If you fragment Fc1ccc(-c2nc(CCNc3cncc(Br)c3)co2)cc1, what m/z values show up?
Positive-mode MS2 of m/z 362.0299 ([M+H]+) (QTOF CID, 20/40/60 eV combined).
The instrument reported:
large (> 30 %): 178.0665, 123.0244, 184.9712
medium (5–30 %): 362.0295, 135.0608, 95.0293, 122.0405
Ion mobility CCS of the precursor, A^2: 177.6
